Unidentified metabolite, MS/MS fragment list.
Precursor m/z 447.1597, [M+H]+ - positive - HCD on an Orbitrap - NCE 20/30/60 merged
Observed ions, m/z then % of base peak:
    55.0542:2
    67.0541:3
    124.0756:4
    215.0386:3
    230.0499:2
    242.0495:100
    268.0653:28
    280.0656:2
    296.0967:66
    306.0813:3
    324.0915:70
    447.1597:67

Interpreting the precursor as [M+H]+ gives M = 447.1597 - 1.0073, i.e. 446.1524 Da.
formula_candidates=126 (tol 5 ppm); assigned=C23H22N6O2S; error=-0.2 ppm; rdbe=16
My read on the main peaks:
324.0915 C16H14N5OS+, loss of C7H9NO
296.0967 C15H14N5S+, loss of C8H9NO2
268.0653 C13H10N5S+, loss of C10H13NO2
242.0495 C11H8N5S+, loss of C12H15NO2
124.0756 C7H10NO+, loss of C16H13N5OS
Annotated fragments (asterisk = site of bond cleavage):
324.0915 *C(=O)C1CCN(c2nc3ccc(-c4cncnc4)nc3s2)CC1
296.0967 *C1CCN(c2nc3ccc(-c4cncnc4)nc3s2)CC1
124.0756 *Nc1cccc(OC)c1
Result: N-(3-METHOXYPHENYL)-1-[5-(PYRIMIDIN-5-YL)-[1,3]THIAZOLO[5,4-B]PYRIDIN-2-YL]PIPERIDINE-4-CARBOXAMIDE | C23H22N6O2S | COc1cccc(NC(=O)C2CCN(c3nc4ccc(-c5cncnc5)nc4s3)CC2)c1
